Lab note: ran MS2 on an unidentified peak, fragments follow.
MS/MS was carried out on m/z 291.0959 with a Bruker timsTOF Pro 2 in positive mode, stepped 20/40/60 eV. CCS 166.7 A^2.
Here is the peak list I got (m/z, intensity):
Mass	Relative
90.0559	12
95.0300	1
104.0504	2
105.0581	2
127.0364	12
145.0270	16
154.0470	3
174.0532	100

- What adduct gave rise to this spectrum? [M+H]+
- How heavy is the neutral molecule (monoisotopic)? 290.0878
- Determine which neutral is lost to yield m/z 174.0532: C4H7NO3
- Elemental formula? C12H13F3N2O3
- Please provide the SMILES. COC(=O)CNC(=O)CNc1cccc(C(F)(F)F)c1
